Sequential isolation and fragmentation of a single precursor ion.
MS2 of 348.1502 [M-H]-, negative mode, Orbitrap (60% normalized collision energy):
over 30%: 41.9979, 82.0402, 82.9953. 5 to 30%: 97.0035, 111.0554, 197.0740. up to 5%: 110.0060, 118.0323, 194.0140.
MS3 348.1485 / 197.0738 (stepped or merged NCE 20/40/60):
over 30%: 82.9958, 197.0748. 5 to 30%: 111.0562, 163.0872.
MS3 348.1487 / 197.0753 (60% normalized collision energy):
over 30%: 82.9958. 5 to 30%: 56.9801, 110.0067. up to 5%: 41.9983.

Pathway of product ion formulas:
C16H22N5O2S-, minus C7H9N3O gives C9H13N2OS-
formula: C16H23N5O2S
smiles: CCCn1nccc1NC(=O)NC(CC)C(=O)NCc1cccs1
